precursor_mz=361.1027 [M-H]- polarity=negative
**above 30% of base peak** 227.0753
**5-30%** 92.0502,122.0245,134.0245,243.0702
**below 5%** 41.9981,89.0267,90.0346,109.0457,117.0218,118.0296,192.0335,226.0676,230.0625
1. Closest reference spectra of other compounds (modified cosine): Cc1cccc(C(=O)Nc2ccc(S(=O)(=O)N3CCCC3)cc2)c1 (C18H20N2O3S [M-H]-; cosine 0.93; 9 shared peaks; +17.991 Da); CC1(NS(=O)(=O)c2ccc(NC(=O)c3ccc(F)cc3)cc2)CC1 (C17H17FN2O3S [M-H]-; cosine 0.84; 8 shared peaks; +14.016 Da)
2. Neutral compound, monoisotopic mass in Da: 362.1100
3. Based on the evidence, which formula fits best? C18H19FN2O3S
4. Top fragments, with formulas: 118.0296 C7H4NO-; 117.0218 C7H3NO-; 109.0457 C7H6F-; 92.0502 C6H6N-; 90.0346 C6H4N-
5. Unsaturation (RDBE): 10
6. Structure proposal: Cc1cc(C(=O)Nc2ccc(S(=O)(=O)N3CCCC3)cc2)ccc1F
7. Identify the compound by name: 4-fluoro-3-methyl-N-[4-(pyrrolidine-1-sulfonyl)phenyl]benzamide
8. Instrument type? Orbitrap ID-X
9. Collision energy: 60% (normalized)
